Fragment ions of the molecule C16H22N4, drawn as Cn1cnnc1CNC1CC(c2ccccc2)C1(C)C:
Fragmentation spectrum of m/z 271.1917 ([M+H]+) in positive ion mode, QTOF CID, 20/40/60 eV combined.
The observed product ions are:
BIG PEAKS, > 30 % | 84.0555 [C3H6N3+] 117.0701 [C9H9+] 159.1172 [C12H15+] 91.0546 [C7H7+]
MID-SIZE PEAKS, 5–30 % | 188.1438 [C13H18N+] 115.0544 [C9H7+] 131.0855 [C10H11+] 113.0825 [C4H9N4+]
CCS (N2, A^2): 172.0
